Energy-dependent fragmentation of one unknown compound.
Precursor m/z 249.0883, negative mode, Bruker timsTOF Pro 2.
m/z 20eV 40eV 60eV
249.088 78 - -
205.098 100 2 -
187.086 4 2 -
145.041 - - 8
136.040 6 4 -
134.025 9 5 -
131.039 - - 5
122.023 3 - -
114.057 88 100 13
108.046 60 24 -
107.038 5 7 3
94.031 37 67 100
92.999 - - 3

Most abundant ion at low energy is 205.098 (C11H13N2O2-); at high energy it is 94.031 (C5H4NO-).
ADDUCT	[M-H]-
FORMULA	C12H14N2O4
NAME	(2R)-1-[2-(2-oxo-1,2-dihydropyridin-1-yl)acetyl]pyrrolidine-2-carboxylic acid
SMILES	O=C(O)C1CCCN1C(=O)Cn1ccccc1=O
